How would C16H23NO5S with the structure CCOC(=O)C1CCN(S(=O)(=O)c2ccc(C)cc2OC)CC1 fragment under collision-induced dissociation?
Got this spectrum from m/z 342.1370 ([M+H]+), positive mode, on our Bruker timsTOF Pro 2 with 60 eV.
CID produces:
major, over 30%: [121.065, 91.054, 78.047, 77.039]
moderate, 5 to 30%: [137.060, 109.065, 106.041, 82.065, 65.039]
minor, up to 5%: [105.034]
Ion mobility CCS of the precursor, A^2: 174.4
